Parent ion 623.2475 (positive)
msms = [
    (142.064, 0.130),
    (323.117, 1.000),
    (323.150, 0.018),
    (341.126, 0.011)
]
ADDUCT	[2M+Na]+
NEUTRAL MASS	300.1285
FORMULA	C14H18F2N2O3
FRAGMENTS	142.064 C5H10FNNaO+
SMILES	O=C(NCCOc1ccccc1F)N1CC(F)CC1CO
NAME	4-fluoro-N-[2-(2-fluorophenoxy)ethyl]-2-(hydroxymethyl)pyrrolidine-1-carboxamide
INSTRUMENT	Bruker timsTOF Pro 2
COLLISION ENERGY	40 eV
CCS	234.5
